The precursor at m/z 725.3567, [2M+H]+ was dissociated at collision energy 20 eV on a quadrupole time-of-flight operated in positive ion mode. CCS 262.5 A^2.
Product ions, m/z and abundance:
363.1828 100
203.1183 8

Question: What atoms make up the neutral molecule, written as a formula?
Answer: C21H22N4O2
Question: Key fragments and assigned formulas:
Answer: 363.1828 C21H23N4O2+, 203.1183 C12H15N2O+
Question: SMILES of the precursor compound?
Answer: c12cccc(NC(C)=O)c1CCN(Cc1nc(-c3cccc(C)c3)no1)C2
Question: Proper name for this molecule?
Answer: N-(2-{[3-(3-methylphenyl)-1,2,4-oxadiazol-5-yl]methyl}-1,2,3,4-tetrahydroisoquinolin-5-yl)acetamide
